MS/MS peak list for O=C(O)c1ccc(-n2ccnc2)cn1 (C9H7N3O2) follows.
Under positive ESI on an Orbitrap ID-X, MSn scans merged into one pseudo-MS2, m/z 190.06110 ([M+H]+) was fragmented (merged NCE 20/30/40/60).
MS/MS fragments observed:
strong (>30%): 146.07121 119.06035
medium (5-30%): 51.02290 65.03848 78.03372 92.04937 190.06118 110.05995 42.03382
weak (<5%): 96.04429 105.04465 69.04455 79.04156
